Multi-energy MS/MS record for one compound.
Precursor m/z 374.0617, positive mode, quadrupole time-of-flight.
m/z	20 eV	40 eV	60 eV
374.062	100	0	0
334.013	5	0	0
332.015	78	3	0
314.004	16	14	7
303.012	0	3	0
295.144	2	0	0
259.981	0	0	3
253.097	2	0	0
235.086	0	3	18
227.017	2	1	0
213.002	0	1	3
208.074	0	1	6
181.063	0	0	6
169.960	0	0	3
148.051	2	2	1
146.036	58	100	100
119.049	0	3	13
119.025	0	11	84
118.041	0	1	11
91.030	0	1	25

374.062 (C16H17BrN5O+) is most intense at low collision energy but is overtaken by 146.036 (C7H4N3O+) at high collision energy.
Adduct: [M+H]+
Fragments: 332.015 C13H11BrN5O+; 314.004 C13H9BrN5+; 146.036 C7H4N3O+; 118.041 C6H4N3+
Formula: C16H16BrN5O
Smiles: CC(C)Nc1ccc(Br)cc1NC(=O)c1ccc2nncn2c1
Name: N-{5-bromo-2-[(propan-2-yl)amino]phenyl}-[1,2,4]triazolo[4,3-a]pyridine-6-carboxamide
